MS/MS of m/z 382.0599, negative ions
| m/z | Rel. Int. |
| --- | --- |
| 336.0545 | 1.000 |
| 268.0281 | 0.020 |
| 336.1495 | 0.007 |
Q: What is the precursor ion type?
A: [M+HCOO]-
Q: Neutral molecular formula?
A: C18H12ClN3O2
Q: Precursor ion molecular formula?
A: C19H13ClN3O4-
Q: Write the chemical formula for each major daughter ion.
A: 336.0545 C18H11ClN3O2-
Q: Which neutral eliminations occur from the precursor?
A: CH2O2 (formic acid from the adduct) to 336.0545
Q: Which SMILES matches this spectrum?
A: c1(-c2nc3ccccc3[nH]2)cc(NC(=O)c2ccco2)ccc1Cl
Q: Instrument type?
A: Orbitrap ID-X
Q: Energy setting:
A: NCE 20
